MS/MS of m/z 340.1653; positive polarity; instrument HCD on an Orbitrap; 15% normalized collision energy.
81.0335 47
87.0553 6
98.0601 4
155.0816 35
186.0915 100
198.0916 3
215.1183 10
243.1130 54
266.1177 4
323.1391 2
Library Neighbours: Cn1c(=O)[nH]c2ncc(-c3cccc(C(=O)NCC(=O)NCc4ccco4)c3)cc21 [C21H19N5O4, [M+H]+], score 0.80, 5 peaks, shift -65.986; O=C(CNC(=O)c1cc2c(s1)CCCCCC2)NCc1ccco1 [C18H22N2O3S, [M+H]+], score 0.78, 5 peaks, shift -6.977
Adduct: [M+H]+
Candidate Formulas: C19H21N3O3 (-0.8 ppm), C14H21F4N3O2 (+3.0 ppm), C12H18FN9O2 (+3.8 ppm); 21 CHNOPSFCl formulas within 5 ppm
Formula: C19H21N3O3
Precursor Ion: C19H22N3O3+
Fragments: 243.1130 C14H15N2O2+, 215.1183 C13H15N2O+, 186.0915 C12H12NO+, 155.0816 C7H11N2O2+, 81.0335 C5H5O+
Smiles: O=C(CCCc1c[nH]c2ccccc12)NCC(=O)NCc1ccco1
Name: N-({[(furan-2-yl)methyl]carbamoyl}methyl)-4-(1H-indol-3-yl)butanamide
